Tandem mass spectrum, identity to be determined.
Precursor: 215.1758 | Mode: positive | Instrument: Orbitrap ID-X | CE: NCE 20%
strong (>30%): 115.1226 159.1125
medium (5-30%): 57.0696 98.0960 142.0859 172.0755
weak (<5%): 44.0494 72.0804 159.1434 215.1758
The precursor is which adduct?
[M+H]+
Deduce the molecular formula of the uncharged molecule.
C11H22N2O2
Propose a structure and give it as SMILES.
CC1(C)CN(C(=O)OC(C)(C)C)CCN1
